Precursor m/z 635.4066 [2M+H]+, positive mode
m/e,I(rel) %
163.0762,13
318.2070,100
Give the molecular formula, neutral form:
C19H27NO3
Sum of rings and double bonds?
7
What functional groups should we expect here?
amide, benzene ring, pyrrolidine
Can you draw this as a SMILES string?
CCOc1cc(C(=O)N2CCC(C3CCOCC3)C2)ccc1C
Instrument:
Bruker timsTOF Pro 2
CE:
40 eV
Collision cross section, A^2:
266.8
